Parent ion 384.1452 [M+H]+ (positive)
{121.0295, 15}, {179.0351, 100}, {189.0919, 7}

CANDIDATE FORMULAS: C21H21NO6 (+2.7 ppm), C9H21F4N7O3S (+4.3 ppm), C15H30NO4PS2 (+6.6 ppm), C12H26ClF3N3O3P (+7.0 ppm); 102 CHNOPSFCl formulas within 10 ppm
FORMULA: C21H21NO6
FRAGMENTS: 189.0919 C12H13O2+, 179.0351 C9H7O4+, 121.0295 C7H5O2+
SMILES: O=C(O)COc1ccc(C(=O)N2CCCC2c2cccc3c2OCCO3)cc1
INSTRUMENT: Bruker timsTOF Pro 2
COLLISION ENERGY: 40 eV
CCS: 184.2
